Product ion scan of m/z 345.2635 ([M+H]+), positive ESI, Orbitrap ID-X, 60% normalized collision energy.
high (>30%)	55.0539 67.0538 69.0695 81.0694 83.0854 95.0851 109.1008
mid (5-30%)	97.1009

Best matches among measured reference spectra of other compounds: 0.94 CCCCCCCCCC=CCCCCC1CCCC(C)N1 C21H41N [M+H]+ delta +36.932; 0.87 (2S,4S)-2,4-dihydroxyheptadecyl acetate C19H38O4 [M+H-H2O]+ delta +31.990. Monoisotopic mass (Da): 344.2563. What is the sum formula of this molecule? C19H36O5. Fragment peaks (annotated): 109.1008 C8H13+, 97.1009 C7H13+, 95.0851 C7H11+, 83.0854 C6H11+, 81.0694 C6H9+, 69.0695 C5H9+, 67.0538 C5H7+, 55.0539 C4H7+. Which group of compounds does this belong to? Fatty Acyls / Fatty acids and conjugates. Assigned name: bempedoic acid. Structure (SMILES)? CC(C)(CCCCCC(O)CCCCCC(C)(C)C(=O)O)C(=O)O.
